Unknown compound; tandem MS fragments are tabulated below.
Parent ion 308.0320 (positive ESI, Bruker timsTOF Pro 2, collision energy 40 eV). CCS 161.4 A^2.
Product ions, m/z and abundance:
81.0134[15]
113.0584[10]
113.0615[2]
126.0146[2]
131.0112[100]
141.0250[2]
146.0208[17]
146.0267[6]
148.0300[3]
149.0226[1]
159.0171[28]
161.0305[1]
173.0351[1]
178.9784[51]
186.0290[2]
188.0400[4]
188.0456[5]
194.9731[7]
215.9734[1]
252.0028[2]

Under [M+H]+, neutral M equals 308.0320 - 1.0073 = 307.0247 Da.
We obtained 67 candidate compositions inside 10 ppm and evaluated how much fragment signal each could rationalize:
C10H8F3N3O3S +2.9 ppm, 99%
C10H11FNO7P -3.2 ppm, 99%
C12H9N3O5S -5.1 ppm, 99%
Although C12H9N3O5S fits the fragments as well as C10H8F3N3O3S does, the formula is C10H8F3N3O3S (+2.9 ppm, RDBE 7).
Product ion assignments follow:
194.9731 C6H2F3O2S+, loss of C4H7N3O
178.9784 C6H2F3OS+, loss of C4H7N3O2
131.0112 C6H2F3+, loss of C4H7N3O3S
Fragment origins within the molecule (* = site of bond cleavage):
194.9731 *S(=O)(=O)c1cc(F)c(F)c(F)c1
131.0112 *c1cc(F)c(F)c(F)c1
Formula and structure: C10H8F3N3O3S; CCc1nc(NS(=O)(=O)c2cc(F)c(F)c(F)c2)no1
